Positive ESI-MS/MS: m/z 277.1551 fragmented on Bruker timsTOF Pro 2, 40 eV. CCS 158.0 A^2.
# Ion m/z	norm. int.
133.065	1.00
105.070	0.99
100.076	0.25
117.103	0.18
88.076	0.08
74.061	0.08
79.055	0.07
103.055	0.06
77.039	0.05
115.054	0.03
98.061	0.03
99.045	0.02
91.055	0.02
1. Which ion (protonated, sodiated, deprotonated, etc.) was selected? [M+H]+
2. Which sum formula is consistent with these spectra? C15H20N2O3
3. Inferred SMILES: NCC1CN(C(=O)C2COc3ccccc3C2)CCO1
